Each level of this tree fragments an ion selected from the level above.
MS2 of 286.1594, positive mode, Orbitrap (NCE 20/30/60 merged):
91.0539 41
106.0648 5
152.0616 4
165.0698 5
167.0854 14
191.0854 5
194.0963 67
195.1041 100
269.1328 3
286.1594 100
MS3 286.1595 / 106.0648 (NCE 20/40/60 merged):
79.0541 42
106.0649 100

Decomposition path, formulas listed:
C21H20N+, minus C14H12 gives C7H8N+
1. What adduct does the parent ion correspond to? [M+H-H2O]+
2. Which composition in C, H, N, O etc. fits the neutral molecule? C21H21NO
3. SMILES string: NC(Cc1ccccc1)C(O)(c1ccccc1)c1ccccc1
